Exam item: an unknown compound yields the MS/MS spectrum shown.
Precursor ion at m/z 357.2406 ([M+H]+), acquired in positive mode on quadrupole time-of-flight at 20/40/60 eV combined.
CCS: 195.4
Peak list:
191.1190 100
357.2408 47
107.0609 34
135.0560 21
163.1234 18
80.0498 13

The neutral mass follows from [M+H]+ as 357.2406 - 1.0073 = 356.2333 Da.
Formula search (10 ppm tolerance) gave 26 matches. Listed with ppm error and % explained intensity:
C16H29FN6O2 -0.8 ppm, 100%
C17H33N4O2P -2.2 ppm, 100%
C19H28N6O +2.4 ppm, 100%
C16H32N6OS -7.0 ppm, 100%
Tied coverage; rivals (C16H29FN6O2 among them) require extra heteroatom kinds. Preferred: C19H28N6O, +2.4 ppm, RDBE 9.
Can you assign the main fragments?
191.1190 C11H15N2O+, loss of C8H14N4
163.1234 C10H15N2+, loss of C9H14N4O
135.0560 C7H7N2O+, loss of C12H22N4
107.0609 C6H7N2+, loss of C13H22N4O
80.0498 C5H6N+, loss of C14H23N5O
Fragment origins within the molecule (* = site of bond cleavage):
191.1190 *C(=O)c1cnn(CC(C)C)c1C1CC1
163.1234 *c1cnn(CC(C)C)c1C1CC1
135.0560 *C(=O)c1cnn(*)c1C1CC1
107.0609 *c1cnn(*)c1C1CC1
The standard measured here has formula C19H28N6O and structure c1(N2CCC(NC(=O)c3cnn(CC(C)C)c3C3CC3)C2)cnn(C)c1.
